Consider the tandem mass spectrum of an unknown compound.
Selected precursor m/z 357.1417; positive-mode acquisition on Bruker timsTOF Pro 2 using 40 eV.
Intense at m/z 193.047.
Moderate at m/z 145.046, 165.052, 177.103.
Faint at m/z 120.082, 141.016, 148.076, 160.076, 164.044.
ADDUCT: [M+H]+
NEUTRAL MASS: 356.1336
PRECURSOR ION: C20H19F2N2O2+
FRAGMENTS: 193.047 C11H7F2O+; 165.052 C10H7F2+; 164.044 C10H6F2+
FORMULA: C20H18F2N2O2
RDBE: 12
GROUPS: amide, aniline nitrogen, benzene ring, furan, aryl fluoride
SMILES: CNC(=O)c1cccc(NCc2ccc(-c3c(F)cccc3F)o2)c1C
NAME: 3-({[5-(2,6-difluorophenyl)furan-2-yl]methyl}amino)-N,2-dimethylbenzamide
